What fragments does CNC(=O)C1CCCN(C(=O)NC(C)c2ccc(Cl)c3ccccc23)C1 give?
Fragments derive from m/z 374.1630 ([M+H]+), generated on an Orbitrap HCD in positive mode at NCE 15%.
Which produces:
169.097:278 186.123:999 189.046:474 374.163:22
